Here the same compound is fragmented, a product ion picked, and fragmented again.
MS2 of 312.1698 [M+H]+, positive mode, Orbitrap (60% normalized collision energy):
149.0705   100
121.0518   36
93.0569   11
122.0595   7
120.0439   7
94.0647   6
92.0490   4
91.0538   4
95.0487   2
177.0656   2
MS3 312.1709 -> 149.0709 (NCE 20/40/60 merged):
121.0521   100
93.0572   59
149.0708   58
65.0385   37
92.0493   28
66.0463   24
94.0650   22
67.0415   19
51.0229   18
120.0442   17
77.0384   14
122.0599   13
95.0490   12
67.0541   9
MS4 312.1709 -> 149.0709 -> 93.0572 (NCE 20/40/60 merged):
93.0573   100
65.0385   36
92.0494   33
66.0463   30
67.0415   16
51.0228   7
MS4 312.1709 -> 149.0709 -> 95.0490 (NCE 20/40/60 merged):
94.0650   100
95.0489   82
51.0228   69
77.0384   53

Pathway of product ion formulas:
C18H22N3O2+ -(C10H13NO)-> C8H9N2O+ -(C2H2N2)-> C6H7O+
Question: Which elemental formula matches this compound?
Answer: C18H21N3O2
Question: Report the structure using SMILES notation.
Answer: O=C(Cn1nc(C2CC2)ccc1=O)NCCCc1ccccc1
